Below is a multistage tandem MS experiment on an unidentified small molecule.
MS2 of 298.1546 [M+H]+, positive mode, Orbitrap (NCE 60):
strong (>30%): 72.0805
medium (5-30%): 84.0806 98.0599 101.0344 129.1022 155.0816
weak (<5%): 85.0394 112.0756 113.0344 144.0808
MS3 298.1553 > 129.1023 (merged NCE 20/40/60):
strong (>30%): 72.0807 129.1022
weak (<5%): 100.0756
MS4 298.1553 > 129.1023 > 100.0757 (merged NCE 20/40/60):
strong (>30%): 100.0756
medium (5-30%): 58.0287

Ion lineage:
C17H20N3O2+ -(C11H7NO)-> C6H13N2O+ -(CH3N)-> C5H10NO+
Formula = C17H19N3O2
Smiles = O=C(NCC(=O)N1CCCC1)Nc1ccc2ccccc2c1
